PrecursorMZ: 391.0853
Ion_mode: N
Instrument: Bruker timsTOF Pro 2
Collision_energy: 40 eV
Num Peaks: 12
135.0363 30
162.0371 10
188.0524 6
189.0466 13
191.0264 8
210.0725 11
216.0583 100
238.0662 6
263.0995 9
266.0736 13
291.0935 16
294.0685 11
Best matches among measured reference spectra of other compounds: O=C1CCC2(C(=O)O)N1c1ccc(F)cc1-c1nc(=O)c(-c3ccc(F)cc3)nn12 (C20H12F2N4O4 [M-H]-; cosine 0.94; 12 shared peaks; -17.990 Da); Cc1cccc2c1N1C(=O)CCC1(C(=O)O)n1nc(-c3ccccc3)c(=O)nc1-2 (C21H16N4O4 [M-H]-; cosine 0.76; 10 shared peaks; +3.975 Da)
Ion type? [M-H]-
Neutral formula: C20H13FN4O4
Main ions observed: 294.0685 C16H9FN3O2-; 266.0736 C15H9FN3O-; 162.0371 C9H5FNO-
Identify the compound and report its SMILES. O=C1CCC2(C(=O)O)N1c1ccc(F)cc1-c1nc(=O)c(-c3ccccc3)nn12
